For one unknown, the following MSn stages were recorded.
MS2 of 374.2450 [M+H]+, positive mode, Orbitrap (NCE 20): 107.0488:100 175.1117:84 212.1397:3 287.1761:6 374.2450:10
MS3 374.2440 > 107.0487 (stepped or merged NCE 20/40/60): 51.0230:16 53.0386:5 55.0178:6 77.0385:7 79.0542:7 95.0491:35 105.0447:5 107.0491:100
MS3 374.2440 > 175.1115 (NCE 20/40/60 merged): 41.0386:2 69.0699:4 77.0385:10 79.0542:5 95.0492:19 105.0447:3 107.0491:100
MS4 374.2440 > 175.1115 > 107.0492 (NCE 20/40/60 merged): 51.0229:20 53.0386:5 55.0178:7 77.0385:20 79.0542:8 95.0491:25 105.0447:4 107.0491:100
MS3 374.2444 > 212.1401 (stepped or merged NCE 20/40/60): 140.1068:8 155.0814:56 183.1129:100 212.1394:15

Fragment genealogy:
C21H32N3O3+ -(C14H25N3O2)-> C7H7O+
C21H32N3O3+ -(C9H17N3O2)-> C12H15O+ -(C5H8)-> C7H7O+
C21H32N3O3+ -(C11H14O)-> C10H18N3O2+
- Formula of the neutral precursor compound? C21H31N3O3
- Compound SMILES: O=C(NCc1ccc(OC2CCCC2)cc1)N1CCC(N2CCOCC2)C1
